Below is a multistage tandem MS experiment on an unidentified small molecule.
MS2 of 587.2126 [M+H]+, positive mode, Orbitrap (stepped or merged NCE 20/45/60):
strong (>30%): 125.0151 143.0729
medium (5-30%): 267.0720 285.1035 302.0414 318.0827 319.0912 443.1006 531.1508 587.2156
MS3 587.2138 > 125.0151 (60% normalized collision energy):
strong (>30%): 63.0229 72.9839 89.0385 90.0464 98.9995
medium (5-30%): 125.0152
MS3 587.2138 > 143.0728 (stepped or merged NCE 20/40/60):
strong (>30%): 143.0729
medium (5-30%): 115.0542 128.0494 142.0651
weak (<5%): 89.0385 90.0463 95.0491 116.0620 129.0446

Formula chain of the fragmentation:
C34H36ClN2O3S+ -(C27H30N2O3S)-> C7H6Cl+
C34H36ClN2O3S+ -(C24H27ClNO3S)-> C10H9N+
formula: C34H35ClN2O3S
name: Quiflapon
smiles: CC(C)(C)Sc1c(CC(C)(C)C(=O)O)n(Cc2ccc(Cl)cc2)c2ccc(OCc3ccc4ccccc4n3)cc12
